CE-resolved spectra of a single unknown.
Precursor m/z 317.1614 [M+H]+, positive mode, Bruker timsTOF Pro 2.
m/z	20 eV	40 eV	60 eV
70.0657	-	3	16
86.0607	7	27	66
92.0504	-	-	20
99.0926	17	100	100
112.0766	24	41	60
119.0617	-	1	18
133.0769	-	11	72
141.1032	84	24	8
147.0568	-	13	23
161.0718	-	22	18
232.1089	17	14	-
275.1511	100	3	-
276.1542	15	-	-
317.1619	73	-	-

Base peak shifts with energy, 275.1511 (C14H19N4O2+) first, then 99.0926 (C5H11N2+) at the top of the ramp.
{"formula": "C16H20N4O3", "name": "4-[2-(7-methyl-5-oxo-1,4-diazepan-1-yl)acetyl]-1,2,3,4-tetrahydroquinoxalin-2-one", "smiles": "CC1CC(=O)NCCN1CC(=O)N1CC(=O)Nc2ccccc21"}
